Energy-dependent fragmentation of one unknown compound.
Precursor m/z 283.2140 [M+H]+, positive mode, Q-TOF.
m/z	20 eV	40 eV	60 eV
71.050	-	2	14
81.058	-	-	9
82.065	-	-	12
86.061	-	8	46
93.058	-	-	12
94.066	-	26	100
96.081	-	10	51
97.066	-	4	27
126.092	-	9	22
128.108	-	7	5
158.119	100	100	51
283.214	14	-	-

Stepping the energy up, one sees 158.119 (C8H16NO2+) lose its lead to 94.066 (C6H8N+).
Which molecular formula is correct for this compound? C14H26N4O2. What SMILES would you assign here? CCCn1c(C)nnc1CN1CC(OC)CC1COC.
